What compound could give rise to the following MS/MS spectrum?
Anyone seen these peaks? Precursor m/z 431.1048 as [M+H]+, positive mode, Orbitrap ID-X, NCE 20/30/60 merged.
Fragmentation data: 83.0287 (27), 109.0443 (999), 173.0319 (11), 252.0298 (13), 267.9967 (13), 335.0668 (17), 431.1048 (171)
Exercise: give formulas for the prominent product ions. 109.0443 C7H6F+. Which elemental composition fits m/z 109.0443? C7H6F+. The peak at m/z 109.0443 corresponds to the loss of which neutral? C12H13F3N2O3S. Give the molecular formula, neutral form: C19H18F4N2O3S. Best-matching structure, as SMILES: O=C1CC(CNS(=O)(=O)c2cccc(C(F)(F)F)c2)CN1Cc1ccc(F)cc1.
